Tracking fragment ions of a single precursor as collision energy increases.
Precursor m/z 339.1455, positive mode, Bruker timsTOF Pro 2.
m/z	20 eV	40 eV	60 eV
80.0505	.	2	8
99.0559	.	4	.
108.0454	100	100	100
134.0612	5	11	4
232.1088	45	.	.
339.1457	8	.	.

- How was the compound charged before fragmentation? [M+H]+
- Which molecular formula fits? C18H18N4O3
- Canonical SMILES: Cc1[nH]ccc1C(=O)N1CCNC(=O)C1Cc1nc2ccccc2o1
- Name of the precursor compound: 3-[(1,3-benzoxazol-2-yl)methyl]-4-(2-methyl-1H-pyrrole-3-carbonyl)piperazin-2-one
